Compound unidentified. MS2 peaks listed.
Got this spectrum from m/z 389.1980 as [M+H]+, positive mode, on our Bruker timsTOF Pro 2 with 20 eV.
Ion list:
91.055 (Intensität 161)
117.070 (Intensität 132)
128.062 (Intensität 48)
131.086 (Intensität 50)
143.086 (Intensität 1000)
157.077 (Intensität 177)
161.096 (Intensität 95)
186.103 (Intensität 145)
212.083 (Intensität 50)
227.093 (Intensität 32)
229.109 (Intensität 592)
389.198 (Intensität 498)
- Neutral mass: 388.1899
- Neutral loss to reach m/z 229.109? C11H12O
- Molecular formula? C23H24N4O2
- Please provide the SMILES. O=C(NC(c1ccccc1)C1CCOC1)N1Cc2cnn(-c3ccccc3)c2C1
